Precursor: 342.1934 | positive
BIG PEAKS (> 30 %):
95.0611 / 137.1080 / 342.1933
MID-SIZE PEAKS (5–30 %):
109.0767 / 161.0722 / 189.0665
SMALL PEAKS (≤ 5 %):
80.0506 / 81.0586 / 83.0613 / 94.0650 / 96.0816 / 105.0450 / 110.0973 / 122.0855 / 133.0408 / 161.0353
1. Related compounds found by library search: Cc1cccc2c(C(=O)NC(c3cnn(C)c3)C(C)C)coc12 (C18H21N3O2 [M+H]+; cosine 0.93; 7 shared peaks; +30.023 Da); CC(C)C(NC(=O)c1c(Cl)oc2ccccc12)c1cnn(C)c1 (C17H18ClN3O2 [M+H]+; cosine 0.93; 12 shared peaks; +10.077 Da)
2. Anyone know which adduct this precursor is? [M+H]+
3. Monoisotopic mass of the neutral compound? 341.1852
4. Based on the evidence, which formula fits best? C18H23N5O2
5. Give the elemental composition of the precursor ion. C18H24N5O2+
6. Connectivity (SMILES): CCn1c(=O)[nH]c2ccc(C(=O)NC(c3cnn(C)c3)C(C)C)cc21
7. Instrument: Bruker timsTOF Pro 2
8. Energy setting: 20/40/60 eV combined
9. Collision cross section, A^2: 196.9
